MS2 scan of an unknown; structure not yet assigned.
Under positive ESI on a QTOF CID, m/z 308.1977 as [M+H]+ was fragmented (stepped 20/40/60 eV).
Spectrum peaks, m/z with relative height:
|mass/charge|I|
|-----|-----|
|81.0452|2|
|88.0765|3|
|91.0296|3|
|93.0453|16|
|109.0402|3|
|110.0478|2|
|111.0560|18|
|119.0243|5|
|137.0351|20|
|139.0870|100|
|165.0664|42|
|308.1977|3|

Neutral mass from [M+H]+: 308.1977 - 1.0073 = 307.1904 Da.
10 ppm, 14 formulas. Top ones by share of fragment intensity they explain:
C9H25N9OS +0.5 ppm, 57%
C16H25N3O3 +2.7 ppm, 99%
C10H26N7O2P +6.1 ppm, 65%
C9H22FN9O2 +7.7 ppm, 57%
C11H23F2N7O -9.1 ppm, 57%
Preferred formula C16H25N3O3 -- +2.7 ppm, RDBE 6, strongest fragment support.
Working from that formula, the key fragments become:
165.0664 C8H9N2O2+, loss of C8H17NO
139.0870 C7H11N2O+, loss of C9H15NO2
137.0351 C6H5N2O2+, loss of C10H21NO
119.0243 C6H3N2O+, loss of C10H23NO2
111.0560 C5H7N2O+, loss of C11H19NO2
109.0402 C5H5N2O+, loss of C11H21NO2
93.0453 C5H5N2+, loss of C11H21NO3
For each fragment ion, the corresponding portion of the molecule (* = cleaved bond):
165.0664 *C(=O)Nc1cccn(CC)c1=O
139.0870 *Nc1cccn(CC)c1=O
137.0351 *C(=O)Nc1cccn(*)c1=O
119.0243 *Cn1cccc(N*)c1=O
This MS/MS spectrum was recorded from CC1(C)CC(NC(=O)Nc2cccn(CC)c2=O)C(C)(C)O1, which has the formula C16H25N3O3.
